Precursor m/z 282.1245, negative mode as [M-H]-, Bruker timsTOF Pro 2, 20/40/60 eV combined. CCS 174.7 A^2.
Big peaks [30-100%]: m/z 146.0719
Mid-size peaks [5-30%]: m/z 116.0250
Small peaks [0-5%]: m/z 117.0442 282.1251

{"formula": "C16H17N3O2", "fragments": "146.0719 C8H8N3-; 117.0442 C7H5N2-", "smiles": "COc1ccc(CN(C)c2nc(C)ccc2C#N)cc1O"}
